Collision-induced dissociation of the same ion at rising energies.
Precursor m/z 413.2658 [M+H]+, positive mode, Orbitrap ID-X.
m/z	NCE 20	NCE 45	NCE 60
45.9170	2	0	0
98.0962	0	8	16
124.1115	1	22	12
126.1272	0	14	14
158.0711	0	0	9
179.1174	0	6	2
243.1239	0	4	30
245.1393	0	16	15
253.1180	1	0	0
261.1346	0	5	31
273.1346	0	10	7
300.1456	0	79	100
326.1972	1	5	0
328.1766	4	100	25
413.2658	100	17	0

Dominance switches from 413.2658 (C22H33N6O2+) to 300.1456 (C15H18N5O2+) across the collision energy range.
Annotate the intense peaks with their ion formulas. 328.1766 C17H22N5O2+; 300.1456 C15H18N5O2+; 273.1346 C14H17N4O2+; 245.1393 C13H17N4O+; 243.1239 C13H15N4O+; 126.1272 C8H16N+; 124.1115 C8H14N+; 98.0962 C6H12N+
Which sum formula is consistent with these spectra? C22H32N6O2
Annotation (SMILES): Cc1cc(C)c2c(N3CCOCC3)nc(C(=O)NCCCN3CCCCC3)nc2n1
